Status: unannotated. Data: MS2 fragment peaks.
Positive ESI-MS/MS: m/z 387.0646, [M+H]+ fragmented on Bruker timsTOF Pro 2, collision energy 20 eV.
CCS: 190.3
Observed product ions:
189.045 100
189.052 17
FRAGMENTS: 189.045 C10H6FN2O+
FORMULA: C18H12ClFN4O3
RDBE: 14
SMILES: O=C1COc2cc(NC(=O)c3ccn(-c4ccccc4F)n3)c(Cl)cc2N1
NAME: N-(6-chloro-3-oxo-3,4-dihydro-2H-1,4-benzoxazin-7-yl)-1-(2-fluorophenyl)-1H-pyrazole-3-carboxamide
